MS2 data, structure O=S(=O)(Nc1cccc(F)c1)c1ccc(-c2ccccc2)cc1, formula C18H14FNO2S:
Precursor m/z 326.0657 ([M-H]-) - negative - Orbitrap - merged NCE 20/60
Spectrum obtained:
[
[89.0265 3] = C6H3N-
[109.0327 25]
[110.0406 28] = C6H5FN-
[169.0651 9]
[242.0967 5]
[260.0872 18]
[262.1029 25]
[326.0657 100] = C18H13FNO2S-
]
